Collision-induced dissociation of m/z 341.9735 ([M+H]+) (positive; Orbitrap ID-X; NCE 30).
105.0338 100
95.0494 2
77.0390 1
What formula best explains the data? C11H8IN3O2
Molecular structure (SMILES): c1(=O)ncc(I)c(NC(=O)c2ccccc2)[nH]1
